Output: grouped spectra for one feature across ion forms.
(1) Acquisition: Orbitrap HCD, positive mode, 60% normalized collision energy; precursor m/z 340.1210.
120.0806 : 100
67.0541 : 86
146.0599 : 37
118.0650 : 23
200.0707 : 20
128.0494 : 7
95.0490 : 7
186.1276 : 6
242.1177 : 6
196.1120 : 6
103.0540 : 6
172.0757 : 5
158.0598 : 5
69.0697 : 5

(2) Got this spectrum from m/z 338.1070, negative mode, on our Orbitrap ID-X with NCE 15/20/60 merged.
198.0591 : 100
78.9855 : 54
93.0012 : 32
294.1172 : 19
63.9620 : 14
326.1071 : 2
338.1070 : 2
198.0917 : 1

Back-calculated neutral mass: 339.1137 from 340.1210 as [M+H]+, 339.1143 from 338.1070 as [M-H]-.
1. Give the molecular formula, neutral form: C16H21NO5S
2. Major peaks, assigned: from the [M-H]- precursor, 294.1172 C15H20NO3S-; 198.0591 C9H12NO2S-; 93.0012 C2H5O2S-; 78.9855 CH3O2S-; 63.9620 O2S-
3. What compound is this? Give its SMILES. C1CCC(C(=O)O)(C(=O)Nc2ccc(CCS(C)(=O)=O)cc2)C1
